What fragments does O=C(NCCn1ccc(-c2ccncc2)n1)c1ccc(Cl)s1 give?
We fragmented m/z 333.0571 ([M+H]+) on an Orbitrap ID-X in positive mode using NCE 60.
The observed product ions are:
s above 30% of base peak: 118.0648,144.9508,146.0710 | m 5-30%: 91.0539,117.0570,187.9932 | w below 5%: 158.0710,172.0868
